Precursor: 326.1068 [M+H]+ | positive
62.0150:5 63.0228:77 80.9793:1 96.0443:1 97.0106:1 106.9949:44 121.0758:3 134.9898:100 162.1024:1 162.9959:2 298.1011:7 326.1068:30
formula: C16H15N5OS
smiles: O=C(c1ccc2snnc2c1)N1CCN(c2ccccn2)CC1
instrument: Orbitrap ID-X, MSn scans merged into one pseudo-MS2
collision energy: NCE 20/30/40/60 merged
